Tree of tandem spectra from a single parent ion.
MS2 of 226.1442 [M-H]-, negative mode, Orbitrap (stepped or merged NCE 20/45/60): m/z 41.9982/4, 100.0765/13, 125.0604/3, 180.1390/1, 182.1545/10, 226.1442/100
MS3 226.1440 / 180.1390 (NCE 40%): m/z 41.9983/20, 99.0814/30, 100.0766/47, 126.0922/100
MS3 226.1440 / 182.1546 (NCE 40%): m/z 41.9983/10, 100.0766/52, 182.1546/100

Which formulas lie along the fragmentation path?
C12H20NO3-, minus CH2O2 gives C11H18NO-
C12H20NO3-, minus CO2 gives C11H20NO-
{"formula": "C12H21NO3", "name": "4-(2,2-dimethylpropanamido)cyclohexane-1-carboxylic acid", "smiles": "C(=O)(NC1CCC(C(=O)O)CC1)C(C)(C)C"}
